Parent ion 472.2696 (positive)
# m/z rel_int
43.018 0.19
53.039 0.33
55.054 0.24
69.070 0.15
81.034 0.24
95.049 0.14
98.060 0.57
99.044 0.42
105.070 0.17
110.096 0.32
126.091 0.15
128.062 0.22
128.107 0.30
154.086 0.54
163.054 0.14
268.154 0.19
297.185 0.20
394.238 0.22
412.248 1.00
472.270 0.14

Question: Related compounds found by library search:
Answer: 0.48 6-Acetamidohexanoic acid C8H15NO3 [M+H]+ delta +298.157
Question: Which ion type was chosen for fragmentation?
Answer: [M+H-2H2O]+
Question: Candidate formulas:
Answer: C27H41NO8 (+0.5 ppm), C18H41ClF3N9S (-2.3 ppm), C26H44F3NOS2 (+3.6 ppm), C22H43Cl2N7O2 (-4.1 ppm), C29H35F2N5O (+4.9 ppm); 71 CHNOPSFCl formulas within 5 ppm
Question: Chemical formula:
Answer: C27H41NO8
Question: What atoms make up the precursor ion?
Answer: C27H38NO6+
Question: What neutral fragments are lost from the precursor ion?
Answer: C2H4O2 (acetic acid) to 412.248
Question: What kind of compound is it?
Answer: Lipids and lipid-like molecules / Fatty Acyls
Question: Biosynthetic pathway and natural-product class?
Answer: Fatty acids; Fatty amides
Question: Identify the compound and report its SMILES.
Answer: CC(=O)OC(C)C=CC(=O)NC1CC(C)C(CC=C(C)C=CC2OC(C)(O)CC3(CO3)C2O)OC1C
Question: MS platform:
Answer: Orbitrap ID-X, MSn scans merged into one pseudo-MS2
Question: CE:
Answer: merged NCE 15/20/30/40/60
